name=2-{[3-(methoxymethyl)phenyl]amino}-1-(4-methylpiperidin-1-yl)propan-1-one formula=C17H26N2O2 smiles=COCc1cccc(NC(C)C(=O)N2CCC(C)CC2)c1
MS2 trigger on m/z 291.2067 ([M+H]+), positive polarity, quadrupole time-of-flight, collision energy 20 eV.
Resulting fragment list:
ions = [
    (98.0969,16),
    (100.1126,23),
    (133.0891,4),
    (134.0969,12),
    (164.1078,100),
    (259.1802,4),
    (291.2078,7)
]
CCS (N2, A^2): 174.0
